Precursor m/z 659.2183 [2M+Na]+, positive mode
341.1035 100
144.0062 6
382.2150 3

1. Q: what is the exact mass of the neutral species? 318.1150
2. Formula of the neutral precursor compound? C15H18N4O2S
3. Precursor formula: C30H36N8NaO4S2+
4. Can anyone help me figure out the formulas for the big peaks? 144.0062 C6H3NNaO2+
5. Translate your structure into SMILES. c1(C(=O)N2CCN(c3nc(C)c(C)s3)CC2)cccnc1O
6. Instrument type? Bruker timsTOF Pro 2
7. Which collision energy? 40 eV
8. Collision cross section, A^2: 246.6
